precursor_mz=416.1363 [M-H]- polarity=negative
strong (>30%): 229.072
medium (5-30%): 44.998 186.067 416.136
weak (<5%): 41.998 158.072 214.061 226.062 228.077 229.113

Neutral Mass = 417.1437
Formula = C22H19N5O4
Smiles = CC1(c2cccc(-c3noc(CN4CCc5ccccc5C4=O)n3)c2)NC(=O)NC1=O
Instrument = Orbitrap ID-X
Collision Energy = NCE 30
